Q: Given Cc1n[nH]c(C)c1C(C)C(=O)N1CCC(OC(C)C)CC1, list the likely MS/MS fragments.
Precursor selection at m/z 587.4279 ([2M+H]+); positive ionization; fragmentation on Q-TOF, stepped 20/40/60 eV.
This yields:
84.081 (5), 123.092 (41), 144.139 (7), 151.086 (12), 234.160 (14), 294.218 (100)
